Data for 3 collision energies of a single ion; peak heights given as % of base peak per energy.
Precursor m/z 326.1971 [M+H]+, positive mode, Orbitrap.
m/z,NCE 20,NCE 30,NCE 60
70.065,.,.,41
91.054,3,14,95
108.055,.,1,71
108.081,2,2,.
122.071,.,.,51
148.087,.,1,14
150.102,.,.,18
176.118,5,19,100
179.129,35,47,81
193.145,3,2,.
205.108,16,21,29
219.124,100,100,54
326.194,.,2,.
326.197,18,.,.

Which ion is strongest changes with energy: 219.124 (C11H15N4O+) at the low end, 176.118 (C10H14N3+) at the high end.
1. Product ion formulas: 219.124 C11H15N4O+, 205.108 C10H13N4O+, 179.129 C9H15N4+, 176.118 C10H14N3+, 150.102 C8H12N3+, 148.087 C8H10N3+, 122.071 C6H8N3+, 108.055 C5H6N3+
2. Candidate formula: C18H23N5O
3. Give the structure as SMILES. O=C(NCc1ccccc1)NCC1CCN(c2ncccn2)CC1
